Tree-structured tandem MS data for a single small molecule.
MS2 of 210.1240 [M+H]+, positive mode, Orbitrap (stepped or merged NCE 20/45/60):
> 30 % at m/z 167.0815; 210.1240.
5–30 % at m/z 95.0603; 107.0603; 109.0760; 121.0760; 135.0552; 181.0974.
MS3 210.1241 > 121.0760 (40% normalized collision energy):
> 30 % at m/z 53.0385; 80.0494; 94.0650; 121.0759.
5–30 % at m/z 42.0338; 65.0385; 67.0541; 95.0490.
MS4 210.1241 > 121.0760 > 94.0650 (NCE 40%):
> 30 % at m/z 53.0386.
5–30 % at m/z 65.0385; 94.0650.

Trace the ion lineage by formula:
C10H16N3O2+ -(C3H7NO2)-> C7H9N2+ -(CHN)-> C6H8N+
Formula: C10H15N3O2
Smiles: c1ncc(C2CNCC2C(=O)OC)n1C
